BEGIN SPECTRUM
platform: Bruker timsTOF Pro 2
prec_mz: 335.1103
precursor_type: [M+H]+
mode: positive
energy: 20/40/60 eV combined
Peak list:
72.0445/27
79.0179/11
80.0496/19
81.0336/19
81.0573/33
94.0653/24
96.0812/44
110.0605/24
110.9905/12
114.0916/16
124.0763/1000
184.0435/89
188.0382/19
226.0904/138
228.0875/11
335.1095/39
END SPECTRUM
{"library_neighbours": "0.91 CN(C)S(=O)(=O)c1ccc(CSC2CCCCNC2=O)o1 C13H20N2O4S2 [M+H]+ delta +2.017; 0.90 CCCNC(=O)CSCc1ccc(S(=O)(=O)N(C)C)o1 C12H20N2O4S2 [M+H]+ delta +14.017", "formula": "C13H22N2O4S2", "smiles": "CC(C)N(C)C(=O)CSCc1ccc(S(=O)(=O)N(C)C)o1"}
